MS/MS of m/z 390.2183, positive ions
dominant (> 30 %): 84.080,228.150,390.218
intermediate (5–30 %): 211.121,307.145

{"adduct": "[M+H]+", "candidate_formulas": "C16H29ClFN7O (+1.1 ppm), C24H27N3O2 (+1.8 ppm), C22H32NO3P (-2.5 ppm), C14H28FN9OS (-2.9 ppm), C16H32ClN7S (-4.7 ppm); 30 CHNOPSFCl formulas within 5 ppm", "formula": "C24H27N3O2", "diagnostic_ions": "84.080 = tetrahydropyridinium (piperidine type)", "smiles": "COc1ccc(CCC(=O)N(c2nccc3ccccc23)C2CCCNC2)cc1", "name": "R-IMPP", "instrument": "Orbitrap ID-X", "collision_energy": "NCE 20%"}
